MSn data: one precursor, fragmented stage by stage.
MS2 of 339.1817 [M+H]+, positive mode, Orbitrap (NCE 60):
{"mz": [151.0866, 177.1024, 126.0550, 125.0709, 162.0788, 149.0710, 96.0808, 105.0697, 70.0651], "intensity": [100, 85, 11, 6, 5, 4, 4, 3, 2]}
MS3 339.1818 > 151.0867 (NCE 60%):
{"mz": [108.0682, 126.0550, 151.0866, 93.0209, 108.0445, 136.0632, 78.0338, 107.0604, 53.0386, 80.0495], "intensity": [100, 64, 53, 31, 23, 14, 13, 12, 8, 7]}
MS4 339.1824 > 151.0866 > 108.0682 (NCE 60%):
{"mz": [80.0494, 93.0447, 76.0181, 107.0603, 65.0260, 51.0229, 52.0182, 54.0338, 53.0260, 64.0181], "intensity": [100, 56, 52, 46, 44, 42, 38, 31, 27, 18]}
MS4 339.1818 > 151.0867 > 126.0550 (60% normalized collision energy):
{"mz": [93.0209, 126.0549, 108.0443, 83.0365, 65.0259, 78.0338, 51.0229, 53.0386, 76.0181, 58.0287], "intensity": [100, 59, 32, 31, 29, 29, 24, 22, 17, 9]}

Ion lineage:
C19H23N4O2+ -(C11H12N2O)-> C8H11N2O+ -(C2H3O)-> C6H8N2+
Q: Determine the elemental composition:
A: C19H22N4O2
Q: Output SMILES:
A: COc1ccnc(N2CCN(C(C)c3nc4ccccc4o3)CC2)c1
Q: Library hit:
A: 2-{1-[4-(4-methoxypyridin-2-yl)piperazin-1-yl]ethyl}-1,3-benzoxazole
